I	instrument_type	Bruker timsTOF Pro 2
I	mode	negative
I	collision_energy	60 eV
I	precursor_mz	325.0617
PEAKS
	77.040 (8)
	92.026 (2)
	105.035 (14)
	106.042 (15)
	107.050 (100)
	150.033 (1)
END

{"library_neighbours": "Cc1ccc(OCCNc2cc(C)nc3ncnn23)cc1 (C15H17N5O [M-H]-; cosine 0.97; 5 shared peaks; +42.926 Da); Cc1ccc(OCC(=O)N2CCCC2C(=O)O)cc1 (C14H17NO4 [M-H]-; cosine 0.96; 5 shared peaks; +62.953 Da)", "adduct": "[M-H]-", "formula": "C12H14N4O5S", "groups": "carboxylic acid; phenol; sulfonamide; benzene ring", "name": "3-[(1,5-dimethyl-1H-1,2,3-triazol-4-yl)sulfamoyl]-2-hydroxy-5-methylbenzoic acid", "smiles": "Cc1cc(C(=O)O)c(O)c(S(=O)(=O)Nc2nnn(C)c2C)c1"}
